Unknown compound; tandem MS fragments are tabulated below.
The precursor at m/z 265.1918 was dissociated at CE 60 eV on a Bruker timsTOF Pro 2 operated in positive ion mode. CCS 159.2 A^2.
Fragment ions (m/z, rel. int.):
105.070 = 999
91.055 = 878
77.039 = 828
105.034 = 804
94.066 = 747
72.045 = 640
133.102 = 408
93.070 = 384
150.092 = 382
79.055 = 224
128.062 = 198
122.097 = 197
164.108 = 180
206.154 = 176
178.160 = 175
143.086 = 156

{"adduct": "[M+H]+", "neutral_mass": "264.1838", "precursor_ion": "C15H25N2O2+", "fragments": "133.102 C10H13+, 94.066 C6H8N+, 72.045 C3H6NO+", "formula": "C15H24N2O2", "rdbe": "5", "groups": "amide", "smiles": "CC(=O)NC12CC3CC(C1)CC(C(=O)N(C)C)(C3)C2", "name": "3-acetamido-N,N-dimethyladamantane-1-carboxamide"}
